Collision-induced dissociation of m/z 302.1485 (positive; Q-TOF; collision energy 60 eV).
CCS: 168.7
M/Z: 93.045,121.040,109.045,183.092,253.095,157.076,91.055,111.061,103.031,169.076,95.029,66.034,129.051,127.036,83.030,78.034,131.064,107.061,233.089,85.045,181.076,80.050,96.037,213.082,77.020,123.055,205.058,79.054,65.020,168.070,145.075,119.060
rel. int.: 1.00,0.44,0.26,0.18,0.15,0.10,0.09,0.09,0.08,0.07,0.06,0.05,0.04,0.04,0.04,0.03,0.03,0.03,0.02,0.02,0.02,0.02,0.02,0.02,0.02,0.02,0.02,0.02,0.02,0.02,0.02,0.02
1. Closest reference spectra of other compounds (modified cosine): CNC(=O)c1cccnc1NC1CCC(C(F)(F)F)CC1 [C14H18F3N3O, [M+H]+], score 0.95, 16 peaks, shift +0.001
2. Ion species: [M+H]+
3. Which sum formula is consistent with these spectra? C14H18F3N3O
4. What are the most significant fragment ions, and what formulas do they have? 253.095 C13H12F3N2+; 183.092 C12H11N2+; 169.076 C11H9N2+; 157.076 C10H9N2+; 121.040 C6H5N2O+; 111.061 C7H8F+; 109.045 C7H6F+; 93.045 C5H5N2+
5. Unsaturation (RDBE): 6
6. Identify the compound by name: N-methyl-2-{[3-(trifluoromethyl)cyclohexyl]amino}pyridine-3-carboxamide
7. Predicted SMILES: CNC(=O)c1cccnc1NC1CCCC(C(F)(F)F)C1
